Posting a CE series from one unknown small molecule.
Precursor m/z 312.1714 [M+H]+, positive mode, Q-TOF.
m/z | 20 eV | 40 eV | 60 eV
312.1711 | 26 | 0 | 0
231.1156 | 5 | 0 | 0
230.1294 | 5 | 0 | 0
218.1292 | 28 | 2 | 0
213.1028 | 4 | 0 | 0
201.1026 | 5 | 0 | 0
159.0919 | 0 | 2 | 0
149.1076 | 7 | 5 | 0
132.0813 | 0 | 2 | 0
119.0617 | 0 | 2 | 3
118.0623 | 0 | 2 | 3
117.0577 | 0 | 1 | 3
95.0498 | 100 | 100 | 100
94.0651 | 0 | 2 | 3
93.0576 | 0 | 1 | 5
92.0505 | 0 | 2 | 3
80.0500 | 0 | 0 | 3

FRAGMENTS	218.1292 C12H16N3O+, 95.0498 C6H7O+
FORMULA	C18H21N3O2
SMILES	Cc1ccc(CNC2CC(=O)N(C3CC3)C2c2cccnc2)o1
